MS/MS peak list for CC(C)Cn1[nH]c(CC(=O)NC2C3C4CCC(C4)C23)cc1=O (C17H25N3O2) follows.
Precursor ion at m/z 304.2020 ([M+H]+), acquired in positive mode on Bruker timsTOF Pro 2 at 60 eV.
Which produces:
FAINT (≤ 5 %): [111.056 / 81.071 / 105.070 / 153.103]
MODERATE (5–30 %): [79.055 / 125.035 / 107.086 / 77.039 / 91.055 / 124.113]
INTENSE (> 30 %): [97.040]
CCS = 182.0
